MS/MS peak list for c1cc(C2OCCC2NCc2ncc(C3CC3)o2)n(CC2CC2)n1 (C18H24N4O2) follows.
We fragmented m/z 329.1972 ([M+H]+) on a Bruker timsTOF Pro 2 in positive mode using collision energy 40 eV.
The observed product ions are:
                      m/z    Relative intensity [%]
===================================================
                  122.061                       100
                   67.054                        34
                  110.061                        11
                  148.088                        10
                   81.045                         9
                  136.089                         8
                   94.065                         8
                  135.092                         8
                  164.107                         7
                  107.061                         7
                   65.039                         6
                  119.061                         6
                  202.098                         6
                  121.076                         6
                   82.065                         6
                  134.071                         6
CCS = 180.2
